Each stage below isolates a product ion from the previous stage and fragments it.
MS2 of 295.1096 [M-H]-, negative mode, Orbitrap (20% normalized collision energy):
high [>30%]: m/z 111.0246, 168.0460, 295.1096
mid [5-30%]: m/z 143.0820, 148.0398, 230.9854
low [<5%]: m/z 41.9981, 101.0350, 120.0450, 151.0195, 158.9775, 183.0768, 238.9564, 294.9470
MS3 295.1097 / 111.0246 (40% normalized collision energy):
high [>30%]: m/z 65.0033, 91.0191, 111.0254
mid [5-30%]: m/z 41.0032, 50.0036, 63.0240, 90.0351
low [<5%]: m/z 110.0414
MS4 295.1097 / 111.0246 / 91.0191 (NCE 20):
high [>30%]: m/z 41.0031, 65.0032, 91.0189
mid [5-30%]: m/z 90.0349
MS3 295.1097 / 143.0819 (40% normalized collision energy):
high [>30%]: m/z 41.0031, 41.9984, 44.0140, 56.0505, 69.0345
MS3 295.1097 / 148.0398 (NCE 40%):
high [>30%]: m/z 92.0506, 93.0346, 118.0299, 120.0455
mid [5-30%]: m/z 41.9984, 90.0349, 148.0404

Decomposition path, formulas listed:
C14H16FN2O4-, minus C8H12N2O3 gives C6H4FO-, minus FH gives C6H3O-
C14H16FN2O4-, minus C8H5FO2 gives C6H11N2O2-
C14H16FN2O4-, minus C6H10FNO2 gives C8H6NO2-
Q: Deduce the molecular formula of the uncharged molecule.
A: C14H17FN2O4
Q: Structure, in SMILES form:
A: C1CC(O)(C(N)=O)CCN1C(=O)COc1ccccc1F
